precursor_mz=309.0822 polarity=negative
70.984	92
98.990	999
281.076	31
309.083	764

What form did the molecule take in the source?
[M-H]-
Exact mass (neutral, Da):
310.0888
What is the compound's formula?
C16H14N4OS
Which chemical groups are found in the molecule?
amide; thioether; benzene ring
Which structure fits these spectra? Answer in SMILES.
O=C(Nc1ccccc1)c1ccc(CSc2nnc[nH]2)cc1
Instrument:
Bruker timsTOF Pro 2
CE:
stepped 20/40/60 eV
CCS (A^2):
169.7
